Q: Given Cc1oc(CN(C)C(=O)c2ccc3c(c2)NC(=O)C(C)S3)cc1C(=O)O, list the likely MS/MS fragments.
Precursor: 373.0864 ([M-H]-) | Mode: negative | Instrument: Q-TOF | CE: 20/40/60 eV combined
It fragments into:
Major	178.0333; 235.0558; 329.0980; 373.0882
Moderate	137.0246; 177.0255; 247.0556; 275.0504
